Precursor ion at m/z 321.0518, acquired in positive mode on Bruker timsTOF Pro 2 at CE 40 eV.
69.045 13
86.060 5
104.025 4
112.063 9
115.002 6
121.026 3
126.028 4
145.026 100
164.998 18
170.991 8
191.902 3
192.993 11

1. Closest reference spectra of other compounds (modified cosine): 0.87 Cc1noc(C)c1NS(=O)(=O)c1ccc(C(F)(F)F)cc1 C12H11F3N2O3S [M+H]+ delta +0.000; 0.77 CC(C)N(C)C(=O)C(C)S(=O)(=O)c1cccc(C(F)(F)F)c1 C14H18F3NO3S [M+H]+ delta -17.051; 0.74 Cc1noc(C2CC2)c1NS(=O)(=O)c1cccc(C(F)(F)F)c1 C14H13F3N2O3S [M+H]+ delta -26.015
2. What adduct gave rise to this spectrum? [M+H]+
3. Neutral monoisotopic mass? 320.0442
4. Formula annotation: C12H11F3N2O3S
5. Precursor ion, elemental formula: C12H12F3N2O3S+
6. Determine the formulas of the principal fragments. 192.993 C7H4F3OS+; 164.998 C6H4F3S+; 145.026 C7H4F3+; 112.063 C5H8N2O+; 69.045 C3H5N2+
7. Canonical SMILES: O=S(=O)(Nc1c(C)noc1C)c1ccccc1C(F)(F)F
